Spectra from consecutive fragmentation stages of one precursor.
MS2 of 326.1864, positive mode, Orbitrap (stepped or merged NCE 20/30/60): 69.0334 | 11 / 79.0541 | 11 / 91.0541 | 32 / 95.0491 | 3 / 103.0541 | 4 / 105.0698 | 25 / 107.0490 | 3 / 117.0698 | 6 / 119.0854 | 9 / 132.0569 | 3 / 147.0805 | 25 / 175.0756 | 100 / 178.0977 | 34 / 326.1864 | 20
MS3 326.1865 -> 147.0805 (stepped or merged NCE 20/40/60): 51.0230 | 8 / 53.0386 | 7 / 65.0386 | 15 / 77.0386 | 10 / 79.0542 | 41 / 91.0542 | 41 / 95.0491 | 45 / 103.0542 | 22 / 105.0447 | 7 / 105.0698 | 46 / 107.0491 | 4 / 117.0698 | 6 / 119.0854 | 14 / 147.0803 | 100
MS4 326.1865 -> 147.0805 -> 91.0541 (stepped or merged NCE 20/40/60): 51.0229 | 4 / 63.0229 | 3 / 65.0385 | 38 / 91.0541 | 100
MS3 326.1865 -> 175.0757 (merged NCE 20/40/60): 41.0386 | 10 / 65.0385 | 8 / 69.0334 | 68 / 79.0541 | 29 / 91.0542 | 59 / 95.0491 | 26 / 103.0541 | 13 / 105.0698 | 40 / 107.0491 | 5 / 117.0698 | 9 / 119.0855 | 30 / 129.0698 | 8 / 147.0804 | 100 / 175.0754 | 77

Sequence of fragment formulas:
C19H24N3O2+ -(C9H13N3O)-> C10H11O+ -(C3H4O)-> C7H7+
C19H24N3O2+ -(C8H13N3)-> C11H11O2+
1. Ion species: [M+H]+
2. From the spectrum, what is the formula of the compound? C19H23N3O2
3. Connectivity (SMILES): O=C(c1cc(C2CC2)oc1C1CC1)N1CCCC(c2ccn[nH]2)C1
